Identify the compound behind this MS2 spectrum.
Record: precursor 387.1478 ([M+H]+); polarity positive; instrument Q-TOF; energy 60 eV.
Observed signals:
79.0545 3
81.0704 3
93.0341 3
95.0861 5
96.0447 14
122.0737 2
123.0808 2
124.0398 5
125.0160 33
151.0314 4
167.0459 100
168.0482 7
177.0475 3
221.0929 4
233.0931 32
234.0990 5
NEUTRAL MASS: 386.1397
PRECURSOR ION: C21H24ClN2O3+
FRAGMENTS: 167.0459 C7H7N2O3+; 151.0314 C9H8Cl+; 125.0160 C7H6Cl+; 124.0398 C6H6NO2+; 96.0447 C5H6NO+; 95.0861 C7H11+; 93.0341 C6H5O+; 79.0545 C6H7+
DIAGNOSTIC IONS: 125.0160 = chlorobenzyl
FORMULA: C21H23ClN2O3
RDBE: 11
GROUPS: amide; imide; benzene ring; pyrrolidine; aryl chloride
SMILES: O=C1NC(=O)C2CN(C(=O)C3(Cc4ccc(Cl)cc4)CC4CCC3C4)CC12
